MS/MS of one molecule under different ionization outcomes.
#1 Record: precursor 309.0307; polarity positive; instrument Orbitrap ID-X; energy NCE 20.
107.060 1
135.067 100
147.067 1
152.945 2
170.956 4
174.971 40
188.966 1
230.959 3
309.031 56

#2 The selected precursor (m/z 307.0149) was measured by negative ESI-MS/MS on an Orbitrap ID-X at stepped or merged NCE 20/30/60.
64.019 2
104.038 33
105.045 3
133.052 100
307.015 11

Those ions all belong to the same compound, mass 308.0234 from 309.0307 as [M+H]+, 308.0222 from 307.0149 as [M-H]-.
formula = C13H10Cl2N4O
fragments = from the [M+H]+ precursor, 174.971 C7H5Cl2O+; 135.067 C6H7N4+
smiles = Oc1c(Cl)cc(Cl)cc1CNc1ccc2n[nH]nc2c1
